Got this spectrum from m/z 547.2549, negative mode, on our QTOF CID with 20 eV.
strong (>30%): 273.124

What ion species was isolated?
[2M-H]-
Neutral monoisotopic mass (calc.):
274.1317
What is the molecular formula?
C15H18N2O3
